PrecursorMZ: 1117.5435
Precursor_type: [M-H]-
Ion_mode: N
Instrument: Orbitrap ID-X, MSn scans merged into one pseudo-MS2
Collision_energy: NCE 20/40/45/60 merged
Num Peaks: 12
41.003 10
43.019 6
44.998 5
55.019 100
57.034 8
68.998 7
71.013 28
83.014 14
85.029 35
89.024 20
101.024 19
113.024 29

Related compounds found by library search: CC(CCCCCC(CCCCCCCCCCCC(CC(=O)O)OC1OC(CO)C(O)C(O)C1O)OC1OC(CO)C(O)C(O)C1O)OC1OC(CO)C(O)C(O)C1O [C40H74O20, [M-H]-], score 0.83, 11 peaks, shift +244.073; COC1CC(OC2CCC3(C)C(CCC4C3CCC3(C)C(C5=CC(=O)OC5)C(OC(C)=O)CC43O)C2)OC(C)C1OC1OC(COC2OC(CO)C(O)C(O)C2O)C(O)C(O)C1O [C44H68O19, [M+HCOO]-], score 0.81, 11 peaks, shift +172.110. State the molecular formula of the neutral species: C54H86O24. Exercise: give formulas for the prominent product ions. 113.024 C5H5O3-; 101.024 C4H5O3-; 89.024 C3H5O3-; 85.029 C4H5O2-; 83.014 C4H3O2-; 71.013 C3H3O2-; 55.019 C3H3O-; 41.003 C2HO-. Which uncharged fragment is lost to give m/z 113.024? C49H80O21. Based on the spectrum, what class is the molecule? Terpene glycosides. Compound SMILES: CC1(C)CCC2(C(=O)OC3OC(CO)C(O)C(O)C3O)CCC3(C)C(=CCC4C5(C)CCC(OC6OC(C(=O)O)C(OC7OC(CO)C(O)C(O)C7O)C(OC7OC(CO)C(O)C(O)C7O)C6O)C(C)(C)C5CCC43C)C2C1.
